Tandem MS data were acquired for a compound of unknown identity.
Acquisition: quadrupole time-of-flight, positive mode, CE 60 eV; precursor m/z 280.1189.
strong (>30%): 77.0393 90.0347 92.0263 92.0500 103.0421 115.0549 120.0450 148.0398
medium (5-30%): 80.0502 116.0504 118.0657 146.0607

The [M+H]+ assignment implies a neutral mass of 280.1189 - 1.0073 = 279.1116 Da.
Of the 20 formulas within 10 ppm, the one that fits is C14H17NO5 (+3.4 ppm, RDBE 7).
The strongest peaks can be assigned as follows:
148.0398 C8H6NO2+, loss of C6H12O3
146.0607 C9H8NO+, loss of C5H10O4
120.0450 C7H6NO+, loss of C7H12O4
103.0421 C7H5N+, loss of C7H13O5
92.0500 C6H6N+, loss of C8H12O5
92.0263 C6H4O+, loss of C8H14NO4
90.0347 C6H4N+, loss of C8H14O5
80.0502 C5H6N+, loss of C9H12O5
77.0393 C6H5+, loss of C8H13NO5; phenyl
Fragment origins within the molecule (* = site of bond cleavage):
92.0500 *Nc1cccc(*)c1
92.0263 *Oc1cccc(*)c1
90.0347 *Nc1cccc(*)c1
77.0393 *c1cccc(*)c1
The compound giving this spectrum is 2-[3-(3-methoxycyclobutaneamido)phenoxy]acetic acid, C14H17NO5, SMILES COC1CC(C(=O)Nc2cccc(OCC(=O)O)c2)C1.
